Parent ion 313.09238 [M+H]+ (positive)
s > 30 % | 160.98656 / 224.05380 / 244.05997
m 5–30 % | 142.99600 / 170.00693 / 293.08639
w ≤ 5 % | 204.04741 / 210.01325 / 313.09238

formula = C13H14F2N4OS
smiles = O=C(c1ccsc1C(F)F)N1CCCC(n2cncn2)C1
instrument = Orbitrap ID-X
collision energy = NCE 30
